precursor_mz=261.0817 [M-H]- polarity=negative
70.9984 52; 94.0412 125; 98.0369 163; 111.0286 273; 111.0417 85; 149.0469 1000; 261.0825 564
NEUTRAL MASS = 262.0888
CANDIDATE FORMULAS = C12H14N4OS (+0.6 ppm), C7H9F3N8 (-4.8 ppm), C9H12F6N2 (-5.7 ppm), C14H15ClN2O (+6.4 ppm), C8H14N4O6 (-9.0 ppm); 24 CHNOPSFCl formulas within 10 ppm
FORMULA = C12H14N4OS
GROUPS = amide, thiophene, pyrimidine
SMILES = Cc1cc(C(=O)NCc2nccc(N)n2)sc1C
INSTRUMENT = Bruker timsTOF Pro 2
COLLISION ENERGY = 20/40/60 eV combined
CCS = 165.8
